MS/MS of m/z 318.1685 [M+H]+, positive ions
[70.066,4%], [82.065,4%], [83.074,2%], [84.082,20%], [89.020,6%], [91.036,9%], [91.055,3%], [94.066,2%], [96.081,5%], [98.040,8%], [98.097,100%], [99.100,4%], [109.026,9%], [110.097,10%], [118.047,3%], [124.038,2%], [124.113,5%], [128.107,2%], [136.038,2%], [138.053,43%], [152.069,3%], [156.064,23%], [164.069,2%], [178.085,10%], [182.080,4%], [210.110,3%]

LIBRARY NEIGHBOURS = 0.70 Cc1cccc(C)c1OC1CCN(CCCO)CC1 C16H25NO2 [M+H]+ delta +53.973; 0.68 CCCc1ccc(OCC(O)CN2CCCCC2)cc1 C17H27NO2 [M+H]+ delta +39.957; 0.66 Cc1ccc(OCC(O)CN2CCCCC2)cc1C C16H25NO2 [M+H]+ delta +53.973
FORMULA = C16H22F3NO2
DIAGNOSTIC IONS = 84.082 = tetrahydropyridinium (piperidine type)
RDBE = 5
SMILES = Cc1ccc(OC2CCN(CC(O)CC(F)(F)F)CC2)cc1
NAME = 4,4,4-trifluoro-1-[4-(4-methylphenoxy)piperidin-1-yl]butan-2-ol
INSTRUMENT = Bruker timsTOF Pro 2
COLLISION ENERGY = 60 eV
